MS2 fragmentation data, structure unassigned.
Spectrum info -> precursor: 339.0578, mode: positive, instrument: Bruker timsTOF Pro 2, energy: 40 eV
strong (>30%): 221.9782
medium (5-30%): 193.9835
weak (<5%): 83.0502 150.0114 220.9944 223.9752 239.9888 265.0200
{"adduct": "[M+H]+", "formula": "C15H15ClN2O3S", "smiles": "CC(NC(=O)c1csc(-c2ccc(Cl)cc2)n1)C(C)C(=O)O"}
